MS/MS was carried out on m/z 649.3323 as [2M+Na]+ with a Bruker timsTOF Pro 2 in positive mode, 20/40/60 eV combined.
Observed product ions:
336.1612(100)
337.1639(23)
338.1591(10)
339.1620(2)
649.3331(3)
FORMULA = C16H27NO3S
FRAGMENTS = 336.1612 C16H27NNaO3S+
